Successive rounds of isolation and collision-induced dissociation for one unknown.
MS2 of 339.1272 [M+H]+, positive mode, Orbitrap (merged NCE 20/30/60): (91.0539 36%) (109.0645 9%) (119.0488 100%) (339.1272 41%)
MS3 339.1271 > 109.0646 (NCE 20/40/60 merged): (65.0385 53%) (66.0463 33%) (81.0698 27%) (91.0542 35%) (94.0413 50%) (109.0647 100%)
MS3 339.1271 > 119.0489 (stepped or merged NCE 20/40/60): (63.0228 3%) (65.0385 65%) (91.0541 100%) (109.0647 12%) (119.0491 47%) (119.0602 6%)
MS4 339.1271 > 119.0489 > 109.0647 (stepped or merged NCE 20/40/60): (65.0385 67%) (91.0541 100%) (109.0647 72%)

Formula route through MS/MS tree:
C18H19N4OS+ -(C10H12N4S)-> C8H7O+
Determine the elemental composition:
C18H18N4OS
Q: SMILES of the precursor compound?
Cc1ccccc1C(=O)NNc1ncnc2sc3c(c12)CCCC3
